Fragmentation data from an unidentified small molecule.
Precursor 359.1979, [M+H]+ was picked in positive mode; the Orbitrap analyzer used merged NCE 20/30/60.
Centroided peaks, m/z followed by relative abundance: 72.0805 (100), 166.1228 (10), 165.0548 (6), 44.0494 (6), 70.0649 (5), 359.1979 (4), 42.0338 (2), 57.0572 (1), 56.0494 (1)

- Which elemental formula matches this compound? C20H26N2O4
- Which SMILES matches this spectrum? COc1ccc(C(=O)NCc2ccc(OCCN(C)C)cc2)cc1OC
- Exam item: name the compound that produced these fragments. Itopride
